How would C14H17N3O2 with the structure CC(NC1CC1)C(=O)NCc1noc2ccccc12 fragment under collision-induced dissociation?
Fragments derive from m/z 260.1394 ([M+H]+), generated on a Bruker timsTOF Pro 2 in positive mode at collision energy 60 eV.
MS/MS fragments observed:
65.0400; 3 / 67.0546; 4 / 68.0498; 4 / 69.0582; 4 / 70.0660; 5 / 75.0246; 5 / 77.0392; 77 / 78.0348; 5 / 84.0813; 100 / 89.0390; 3 / 102.0343; 33 / 103.0541; 2 / 104.0499; 20 / 105.0339; 4 / 105.0700; 4 / 120.0447; 11 / 130.0407; 6 / 132.0452; 14 / 134.0623; 2
